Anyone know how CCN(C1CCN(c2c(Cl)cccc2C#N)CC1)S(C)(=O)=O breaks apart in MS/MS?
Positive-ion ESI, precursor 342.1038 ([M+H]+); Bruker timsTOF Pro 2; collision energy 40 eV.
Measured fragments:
219.0686: 100; 203.0398: 19; 202.0421: 32; 191.0382: 24; 190.0372: 10; 184.0996: 25; 183.0920: 21; 178.0320: 17; 177.0288: 10; 169.0762: 11; 167.0732: 46; 165.0217: 57; 164.0183: 11; 163.0059: 43; 143.0734: 9; 140.0265: 12
